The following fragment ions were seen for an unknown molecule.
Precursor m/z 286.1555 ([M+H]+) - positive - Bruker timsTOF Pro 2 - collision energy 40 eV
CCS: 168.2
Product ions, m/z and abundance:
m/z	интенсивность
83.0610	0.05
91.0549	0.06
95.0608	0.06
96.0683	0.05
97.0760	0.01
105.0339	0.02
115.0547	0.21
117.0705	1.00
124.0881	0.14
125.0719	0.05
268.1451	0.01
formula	C16H19N3O2
smiles	Cn1nccc1C(CO)NC(=O)C1Cc2ccccc2C1
